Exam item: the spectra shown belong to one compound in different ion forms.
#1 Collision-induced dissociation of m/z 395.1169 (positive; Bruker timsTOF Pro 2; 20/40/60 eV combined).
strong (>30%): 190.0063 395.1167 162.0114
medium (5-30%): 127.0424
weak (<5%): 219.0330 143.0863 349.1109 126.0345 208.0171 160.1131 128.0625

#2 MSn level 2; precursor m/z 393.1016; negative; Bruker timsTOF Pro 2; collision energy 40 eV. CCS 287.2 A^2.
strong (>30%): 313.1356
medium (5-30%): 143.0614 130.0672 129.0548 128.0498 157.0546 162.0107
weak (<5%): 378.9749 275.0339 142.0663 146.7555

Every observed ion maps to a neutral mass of 394.1096 from 395.1169 as [M+H]+, 394.1089 from 393.1016 as [M-H]-.
formula: C22H19ClN2O3
fragments: from the [M-H]- precursor, 313.1356 C21H17N2O-, 162.0107 C9H5ClN-, 143.0614 C9H7N2-, 130.0672 C9H8N-, 128.0498 C9H6N-
smiles: O=C(c1cc(Cl)cc2cccnc12)N1CCC(C(=O)O)(c2ccccc2)CC1
